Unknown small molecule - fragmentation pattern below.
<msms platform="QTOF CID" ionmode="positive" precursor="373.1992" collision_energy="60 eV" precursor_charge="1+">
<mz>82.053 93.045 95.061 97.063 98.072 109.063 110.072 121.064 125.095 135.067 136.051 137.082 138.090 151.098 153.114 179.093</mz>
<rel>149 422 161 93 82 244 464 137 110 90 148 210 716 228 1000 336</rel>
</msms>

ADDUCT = [M+H]+
NEUTRAL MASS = 372.1910
FRAGMENTS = 179.093 C8H11N4O+, 153.114 C7H13N4+, 138.090 C8H12NO+, 110.072 C5H8N3+, 93.045 C5H5N2+
FORMULA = C18H24N6O3
SMILES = O1CCC(NC(=O)Nc2cc(C)nnc2N(C)C)C1c1ccc(OC)nc1
NAME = rac-1-[3-(dimethylamino)-6-methylpyridazin-4-yl]-3-[(2R,3S)-2-(6-methoxypyridin-3-yl)oxolan-3-yl]urea
